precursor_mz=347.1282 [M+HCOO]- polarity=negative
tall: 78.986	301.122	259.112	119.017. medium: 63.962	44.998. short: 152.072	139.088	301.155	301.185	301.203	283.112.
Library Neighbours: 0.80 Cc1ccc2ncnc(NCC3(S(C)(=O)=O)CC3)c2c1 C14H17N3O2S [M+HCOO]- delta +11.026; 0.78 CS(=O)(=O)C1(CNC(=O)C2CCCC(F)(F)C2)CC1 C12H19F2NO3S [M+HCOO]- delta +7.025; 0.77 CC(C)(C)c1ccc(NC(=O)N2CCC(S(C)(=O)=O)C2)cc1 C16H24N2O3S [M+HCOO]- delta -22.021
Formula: C13H22N2O4S
Smiles: CC(=O)N1CCCCC1C(=O)NCC1(S(C)(=O)=O)CC1
Instrument: Orbitrap ID-X, MSn scans merged into one pseudo-MS2
Collision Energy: NCE 15/20/40/60 merged
